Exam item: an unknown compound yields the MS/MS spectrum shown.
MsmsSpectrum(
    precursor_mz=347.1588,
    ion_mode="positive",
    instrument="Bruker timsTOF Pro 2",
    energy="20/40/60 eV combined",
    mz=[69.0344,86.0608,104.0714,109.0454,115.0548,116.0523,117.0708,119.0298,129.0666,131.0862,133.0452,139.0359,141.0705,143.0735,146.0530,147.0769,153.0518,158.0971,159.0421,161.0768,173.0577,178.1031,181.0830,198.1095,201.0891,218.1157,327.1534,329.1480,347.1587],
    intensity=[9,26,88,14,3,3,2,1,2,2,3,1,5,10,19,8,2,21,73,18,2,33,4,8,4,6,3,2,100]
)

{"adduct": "[M+H]+", "formula": "C16H21F3N2O3", "smiles": "CC(NC(=O)NC1COCC1O)C(C)c1ccccc1C(F)(F)F"}
